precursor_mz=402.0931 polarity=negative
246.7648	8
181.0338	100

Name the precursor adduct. [M-H]-
Q: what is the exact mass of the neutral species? 403.1009
Write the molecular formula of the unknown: C21H22ClNO3S
Precursor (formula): C21H21ClNO3S-
Major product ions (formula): 181.0338 C9H9O2S-
Elucidated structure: O=C(NC1(c2cccc(Cl)c2)CCCC1)C1CCS(=O)(=O)c2ccccc21
Instrument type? Bruker timsTOF Pro 2
Collision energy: 40 eV
Collision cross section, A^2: 202.7
